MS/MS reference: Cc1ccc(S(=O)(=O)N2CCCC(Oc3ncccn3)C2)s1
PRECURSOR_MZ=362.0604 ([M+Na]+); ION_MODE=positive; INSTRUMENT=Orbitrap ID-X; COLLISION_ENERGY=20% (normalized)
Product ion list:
strong (>30%): 362.060 [C14H17N3NaO3S2+]
medium (5-30%): 119.021 [C4H4N2NaO+] 151.057 223.061
weak (<5%): 110.060 110.989 208.079 209.082 222.058 266.027 [C10H13NNaO2S2+]
